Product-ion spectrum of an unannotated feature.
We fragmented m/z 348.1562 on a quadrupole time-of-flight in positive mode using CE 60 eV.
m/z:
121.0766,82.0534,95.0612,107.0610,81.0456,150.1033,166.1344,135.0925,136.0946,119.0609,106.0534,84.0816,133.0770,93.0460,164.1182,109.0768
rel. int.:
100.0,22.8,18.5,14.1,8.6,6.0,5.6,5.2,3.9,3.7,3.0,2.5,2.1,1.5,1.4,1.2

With [M+H]+ as the ion type, we get M = 348.1562 - 1.0073 = 347.1489.
60 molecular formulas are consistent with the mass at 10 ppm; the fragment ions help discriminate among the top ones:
C10H21N9O3S +0.3 ppm, 100%
C18H17N7O -1.5 ppm, 100%
C13H17F4N7 +2.2 ppm, 100%
C15H23F2N3O2S +2.9 ppm, 100%
C12H22ClN7O3 +4.8 ppm, 100%
Tie-break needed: C15H23F2N3O2S = C18H17N7O on fragment coverage. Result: C15H23F2N3O2S (+2.9 ppm, RDBE 5).
Candidate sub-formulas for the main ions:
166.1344 C9H16N3+, loss of C6H8F2O2S
121.0766 C7H9N2+, loss of C8H15F2NO2S
119.0609 C7H7N2+, loss of C8H17F2NO2S
82.0534 C4H6N2+, loss of C11H18F2NO2S
Spectrum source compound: CN(CC1CCc2nccn2C1)S(=O)(=O)CC1C(C)(C)C1(F)F, C15H23F2N3O2S.
